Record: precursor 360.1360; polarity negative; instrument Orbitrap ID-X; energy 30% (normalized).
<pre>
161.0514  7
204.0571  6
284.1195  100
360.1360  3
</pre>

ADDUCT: [M-H]-
CANDIDATE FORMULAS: C18H20FN3O4 (-1.4 ppm), C19H21F2N3S (+2.4 ppm), C17H23F3NO2P (+3.9 ppm), C11H25F2N5O2S2 (+4.2 ppm), C11H17F6N7 (-4.7 ppm); 40 CHNOPSFCl formulas within 5 ppm
FORMULA: C18H20FN3O4
RDBE: 10
SMILES: O=C(c1cc(-c2ccc(F)cc2)n[nH]1)N1CCC(COC)(C(=O)O)CC1
